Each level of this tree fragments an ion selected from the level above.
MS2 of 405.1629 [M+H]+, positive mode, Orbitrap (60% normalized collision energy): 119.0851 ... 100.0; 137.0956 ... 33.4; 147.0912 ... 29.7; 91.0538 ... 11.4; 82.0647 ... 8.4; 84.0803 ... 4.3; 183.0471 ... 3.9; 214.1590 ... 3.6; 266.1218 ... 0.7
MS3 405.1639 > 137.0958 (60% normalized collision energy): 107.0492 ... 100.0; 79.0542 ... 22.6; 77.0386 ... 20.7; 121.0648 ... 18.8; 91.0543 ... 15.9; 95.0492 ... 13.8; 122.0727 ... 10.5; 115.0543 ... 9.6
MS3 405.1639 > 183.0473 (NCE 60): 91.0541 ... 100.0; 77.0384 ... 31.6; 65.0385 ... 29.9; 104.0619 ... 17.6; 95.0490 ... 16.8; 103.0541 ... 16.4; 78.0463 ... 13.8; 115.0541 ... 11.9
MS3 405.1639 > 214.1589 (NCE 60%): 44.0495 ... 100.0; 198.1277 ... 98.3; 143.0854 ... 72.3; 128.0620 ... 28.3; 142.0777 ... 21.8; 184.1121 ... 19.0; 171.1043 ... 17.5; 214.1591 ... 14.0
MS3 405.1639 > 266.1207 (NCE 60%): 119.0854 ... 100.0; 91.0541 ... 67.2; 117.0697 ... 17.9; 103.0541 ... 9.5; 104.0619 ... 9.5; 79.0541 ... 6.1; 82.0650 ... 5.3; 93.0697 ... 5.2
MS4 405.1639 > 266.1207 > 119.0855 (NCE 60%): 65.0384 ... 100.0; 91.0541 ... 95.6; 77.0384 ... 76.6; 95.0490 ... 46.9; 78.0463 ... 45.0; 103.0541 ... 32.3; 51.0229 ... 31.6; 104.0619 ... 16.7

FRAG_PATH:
C21H26FN2O3S+ -(C12H15FN2O)-> C9H11O2S+
C21H26FN2O3S+ -(C7H6FNO)-> C14H20NO2S+ -(C5H9NO2S)-> C9H11+
Formula: C21H25FN2O3S. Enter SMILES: Cc1cc(C)c(S(=O)(=O)N2CCCC(C(=O)Nc3ccccc3F)C2)c(C)c1.
